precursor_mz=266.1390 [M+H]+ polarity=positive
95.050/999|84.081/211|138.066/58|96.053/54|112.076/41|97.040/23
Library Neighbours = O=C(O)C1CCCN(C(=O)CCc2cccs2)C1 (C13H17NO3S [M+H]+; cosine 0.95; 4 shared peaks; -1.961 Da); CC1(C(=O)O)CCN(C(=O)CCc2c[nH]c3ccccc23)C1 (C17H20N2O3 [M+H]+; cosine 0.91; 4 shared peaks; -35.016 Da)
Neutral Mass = 265.1314
Formula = C14H19NO4
Diagnostic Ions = 84.081 = tetrahydropyridinium (piperidine type)
Name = 1-[3-(5-methylfuran-2-yl)propanoyl]piperidine-3-carboxylic acid
Smiles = Cc1ccc(CCC(=O)N2CCCC(C(=O)O)C2)o1
Instrument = Bruker timsTOF Pro 2
Collision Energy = 60 eV
Ccs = 157.9
